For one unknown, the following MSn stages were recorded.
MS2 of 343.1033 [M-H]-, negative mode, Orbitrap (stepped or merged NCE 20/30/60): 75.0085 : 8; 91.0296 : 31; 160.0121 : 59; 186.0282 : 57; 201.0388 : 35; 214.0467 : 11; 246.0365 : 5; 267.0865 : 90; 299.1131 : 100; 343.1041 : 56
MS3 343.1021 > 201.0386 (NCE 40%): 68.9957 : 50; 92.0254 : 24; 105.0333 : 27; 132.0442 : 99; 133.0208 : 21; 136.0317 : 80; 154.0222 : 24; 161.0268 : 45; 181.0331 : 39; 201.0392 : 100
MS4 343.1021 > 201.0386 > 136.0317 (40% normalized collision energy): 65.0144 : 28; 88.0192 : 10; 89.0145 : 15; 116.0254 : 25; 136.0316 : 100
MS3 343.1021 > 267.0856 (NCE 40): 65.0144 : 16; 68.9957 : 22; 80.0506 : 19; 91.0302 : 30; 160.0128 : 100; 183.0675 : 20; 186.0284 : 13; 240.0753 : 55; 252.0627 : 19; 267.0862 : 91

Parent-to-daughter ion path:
C14H14F3N4O3- -(C7H10O3)-> C7H4F3N4-
C14H14F3N4O3- -(C2H4O3)-> C12H10F3N4-
1. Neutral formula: C14H15F3N4O3
2. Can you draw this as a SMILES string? COCC1(C(=O)O)CCN(c2nccn3nc(C(F)(F)F)cc23)C1
